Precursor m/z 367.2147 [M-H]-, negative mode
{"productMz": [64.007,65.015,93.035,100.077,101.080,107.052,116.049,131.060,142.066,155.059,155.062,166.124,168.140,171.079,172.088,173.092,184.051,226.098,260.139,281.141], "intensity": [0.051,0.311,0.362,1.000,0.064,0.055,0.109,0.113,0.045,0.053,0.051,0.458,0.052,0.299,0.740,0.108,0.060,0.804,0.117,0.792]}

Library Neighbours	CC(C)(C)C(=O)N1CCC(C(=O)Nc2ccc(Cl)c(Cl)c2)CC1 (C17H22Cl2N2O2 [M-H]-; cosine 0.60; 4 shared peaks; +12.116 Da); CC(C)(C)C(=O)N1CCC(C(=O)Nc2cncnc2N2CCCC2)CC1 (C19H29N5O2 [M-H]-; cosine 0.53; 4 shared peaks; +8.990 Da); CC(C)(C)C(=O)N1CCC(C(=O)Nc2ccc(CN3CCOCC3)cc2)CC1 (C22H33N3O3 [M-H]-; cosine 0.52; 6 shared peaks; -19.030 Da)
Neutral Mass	368.2212
Candidate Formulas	C21H28N4O2 (+2.0 ppm), C11H29FN10OS (-2.9 ppm), C20H32O6 (+5.7 ppm), C11H32N10S2 (-9.0 ppm); 41 CHNOPSFCl formulas within 10 ppm
Formula	C21H28N4O2
Groups	amide, benzene ring, piperidine, pyrazole
Smiles	Cc1ccccc1-n1nccc1NC(=O)C1CCN(C(=O)C(C)(C)C)CC1
Name	1-(2,2-dimethylpropanoyl)-N-[1-(2-methylphenyl)-1H-pyrazol-5-yl]piperidine-4-carboxamide
Instrument	Bruker timsTOF Pro 2
Collision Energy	60 eV
Ccs	194.1
